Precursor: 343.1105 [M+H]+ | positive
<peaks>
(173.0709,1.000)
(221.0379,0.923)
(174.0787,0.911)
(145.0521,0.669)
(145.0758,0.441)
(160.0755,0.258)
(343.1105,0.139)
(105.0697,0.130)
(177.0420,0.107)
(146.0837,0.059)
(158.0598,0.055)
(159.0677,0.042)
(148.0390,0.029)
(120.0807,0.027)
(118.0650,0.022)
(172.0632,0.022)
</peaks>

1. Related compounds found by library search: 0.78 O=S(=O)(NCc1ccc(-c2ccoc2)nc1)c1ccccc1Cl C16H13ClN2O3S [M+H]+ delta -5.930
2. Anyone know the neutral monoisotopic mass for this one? 342.1038
3. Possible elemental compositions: C18H18N2O3S (-1.7 ppm), C14H21ClF2O5 (-3.9 ppm), C9H17F2N6O4P (+4.5 ppm); 46 CHNOPSFCl formulas within 5 ppm
4. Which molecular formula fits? C18H18N2O3S
5. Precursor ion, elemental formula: C18H19N2O3S+
6. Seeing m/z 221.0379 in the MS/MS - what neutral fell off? C8H10O
7. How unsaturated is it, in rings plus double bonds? 11
8. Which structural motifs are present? sulfonamide, benzene ring, pyridine, furan
9. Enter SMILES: Cc1cccc(CS(=O)(=O)NCc2ccc(-c3ccco3)nc2)c1
10. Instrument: Orbitrap ID-X
11. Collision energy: 45% (normalized)
